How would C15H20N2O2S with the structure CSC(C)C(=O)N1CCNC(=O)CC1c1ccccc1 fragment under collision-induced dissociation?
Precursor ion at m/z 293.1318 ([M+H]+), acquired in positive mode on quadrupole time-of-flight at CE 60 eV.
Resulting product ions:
strong, > 30 %: 77.040 [C6H5+] / 103.055 [C8H7+]. medium, 5–30 %: 75.028 [C3H7S+] / 87.056 [C3H7N2O+] / 131.050 [C9H7O+]. weak, ≤ 5 %: 102.047 [C8H6+].
